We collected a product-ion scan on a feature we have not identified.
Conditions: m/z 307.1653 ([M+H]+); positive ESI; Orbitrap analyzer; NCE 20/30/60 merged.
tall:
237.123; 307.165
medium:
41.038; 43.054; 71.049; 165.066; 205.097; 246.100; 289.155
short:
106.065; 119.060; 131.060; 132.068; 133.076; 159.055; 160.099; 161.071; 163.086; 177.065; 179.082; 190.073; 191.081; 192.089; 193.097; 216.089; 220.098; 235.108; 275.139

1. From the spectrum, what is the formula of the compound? C16H22N2O4
2. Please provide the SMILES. COC(=O)c1ccc(N2CCOCC2)c(NC(=O)CCC)c1
3. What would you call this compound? methyl 3-(butyrylamino)-4-(4-morpholinyl)benzoate
